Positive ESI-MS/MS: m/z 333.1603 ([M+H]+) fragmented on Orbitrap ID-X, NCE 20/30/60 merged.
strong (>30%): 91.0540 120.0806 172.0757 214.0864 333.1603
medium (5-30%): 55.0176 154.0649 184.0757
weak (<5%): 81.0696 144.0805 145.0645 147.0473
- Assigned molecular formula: C21H20N2O2
- Predicted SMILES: N1(Cc2ccccc2)COc2ccc3cccc(NC(C)=O)c3c2C1
